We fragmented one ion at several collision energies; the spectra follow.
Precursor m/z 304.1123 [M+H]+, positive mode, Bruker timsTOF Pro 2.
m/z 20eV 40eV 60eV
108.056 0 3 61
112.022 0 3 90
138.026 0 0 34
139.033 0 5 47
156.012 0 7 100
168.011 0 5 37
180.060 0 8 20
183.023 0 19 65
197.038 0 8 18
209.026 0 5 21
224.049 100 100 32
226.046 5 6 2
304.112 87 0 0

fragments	224.049 C9H10N3O2S+, 209.026 C8H7N3O2S+, 180.060 C8H10N3S+
formula	C15H17N3O2S
smiles	Cc1nc(-c2cnn(C)c2)sc1C(=O)OC1(C2CC2)CC1
name	[1,1'-bi(cyclopropane)]-1-yl 4-methyl-2-(1-methyl-1H-pyrazol-4-yl)-1,3-thiazole-5-carboxylate
